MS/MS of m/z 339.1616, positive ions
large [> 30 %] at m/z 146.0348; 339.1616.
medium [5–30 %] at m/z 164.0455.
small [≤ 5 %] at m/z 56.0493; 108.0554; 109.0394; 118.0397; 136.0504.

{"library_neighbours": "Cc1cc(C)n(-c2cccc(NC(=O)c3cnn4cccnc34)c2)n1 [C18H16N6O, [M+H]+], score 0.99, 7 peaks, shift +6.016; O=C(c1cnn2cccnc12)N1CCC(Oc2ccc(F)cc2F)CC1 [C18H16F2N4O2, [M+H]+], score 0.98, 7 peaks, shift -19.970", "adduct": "[M+H]+", "formula": "C19H19FN4O", "fragments": "146.0348 C7H4N3O+, 118.0397 C6H4N3+", "rdbe": "12", "groups": "amide; benzene ring; piperidine; pyrazole; pyrimidine; aryl fluoride", "smiles": "O=C(c1cnn2cccnc12)N1CCC(Cc2cccc(F)c2)CC1", "instrument": "Orbitrap ID-X", "collision_energy": "stepped or merged NCE 15/20/60"}
